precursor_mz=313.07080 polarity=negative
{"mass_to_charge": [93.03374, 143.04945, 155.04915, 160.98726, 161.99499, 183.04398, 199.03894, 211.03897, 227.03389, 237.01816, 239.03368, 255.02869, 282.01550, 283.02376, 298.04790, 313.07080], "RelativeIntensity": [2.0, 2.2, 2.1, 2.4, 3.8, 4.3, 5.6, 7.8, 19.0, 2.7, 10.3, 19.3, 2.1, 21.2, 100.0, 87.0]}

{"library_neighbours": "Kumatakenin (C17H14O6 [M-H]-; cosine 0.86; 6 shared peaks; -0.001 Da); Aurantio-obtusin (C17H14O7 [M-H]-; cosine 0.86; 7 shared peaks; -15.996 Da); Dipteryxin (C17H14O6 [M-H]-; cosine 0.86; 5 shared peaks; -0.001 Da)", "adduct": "[M-H]-", "neutral_mass": "314.0790", "formula": "C17H14O6", "smiles": "COc1ccc(-c2coc3cc(O)c(OC)c(O)c3c2=O)cc1", "name": "Irisolidone", "reported_from": "Pueraria montana, Iris tingitana, Wisteria brachybotrys and 5 more", "instrument": "Orbitrap ID-X", "collision_energy": "stepped or merged NCE 20/30/60"}
